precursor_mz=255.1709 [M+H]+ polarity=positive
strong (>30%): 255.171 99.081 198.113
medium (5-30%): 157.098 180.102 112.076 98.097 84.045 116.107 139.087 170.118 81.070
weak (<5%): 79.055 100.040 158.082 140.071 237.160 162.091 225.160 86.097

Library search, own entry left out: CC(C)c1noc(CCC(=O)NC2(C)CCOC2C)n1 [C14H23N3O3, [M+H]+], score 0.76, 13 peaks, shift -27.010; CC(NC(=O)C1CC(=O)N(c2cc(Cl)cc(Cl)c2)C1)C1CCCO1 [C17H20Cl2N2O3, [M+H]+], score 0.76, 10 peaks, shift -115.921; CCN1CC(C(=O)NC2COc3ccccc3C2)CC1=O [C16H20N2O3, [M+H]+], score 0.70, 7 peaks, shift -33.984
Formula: C13H22N2O3
Elemental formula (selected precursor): C13H23N2O3+
Label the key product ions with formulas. 198.113 C10H16NO3+; 157.098 C7H13N2O2+; 99.081 C6H11O+
SMILES: C(=O)(NC1(C)CCOC1C)C1CC(=O)N(CC)C1
MS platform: Bruker timsTOF Pro 2
CE: stepped 20/40/60 eV
Collision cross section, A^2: 156.7
